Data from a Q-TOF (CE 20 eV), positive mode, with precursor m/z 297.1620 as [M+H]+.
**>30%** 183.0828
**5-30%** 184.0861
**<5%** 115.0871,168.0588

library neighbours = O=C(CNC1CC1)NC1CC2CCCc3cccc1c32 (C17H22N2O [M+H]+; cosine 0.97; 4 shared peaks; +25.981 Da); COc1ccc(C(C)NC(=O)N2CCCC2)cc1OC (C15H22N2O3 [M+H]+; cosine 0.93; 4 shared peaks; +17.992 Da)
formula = C15H21FN2O3
groups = methoxy, urea, benzene ring, aryl fluoride
smiles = C=C(C)CNC(=O)NC(C)c1cc(OC)c(OC)cc1F
name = 1-[1-(2-fluoro-4,5-dimethoxyphenyl)ethyl]-3-(2-methylprop-2-en-1-yl)urea
